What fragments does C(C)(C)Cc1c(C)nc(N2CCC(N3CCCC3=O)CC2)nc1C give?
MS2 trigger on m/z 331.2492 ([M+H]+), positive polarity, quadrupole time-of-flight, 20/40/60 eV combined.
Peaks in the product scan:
strong (>30%): 192.151 331.252
medium (5-30%): 149.096 175.111 203.142 218.166 246.198
weak (<5%): 124.076 152.108 174.103 188.119
